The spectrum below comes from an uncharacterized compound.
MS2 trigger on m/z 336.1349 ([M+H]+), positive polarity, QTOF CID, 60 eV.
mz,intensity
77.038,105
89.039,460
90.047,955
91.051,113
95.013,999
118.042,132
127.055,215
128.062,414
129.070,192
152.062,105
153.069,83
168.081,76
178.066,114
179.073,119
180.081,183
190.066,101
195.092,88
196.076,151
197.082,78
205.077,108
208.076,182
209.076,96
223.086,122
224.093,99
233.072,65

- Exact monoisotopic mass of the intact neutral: 335.1270
- Parent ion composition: C19H18N3O3+
- Identify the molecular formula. C19H17N3O3
- Note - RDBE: 13
- Any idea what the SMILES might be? c1cc(NC(=O)c2cccc(CN)c2)ccc1NC(=O)c1ccco1
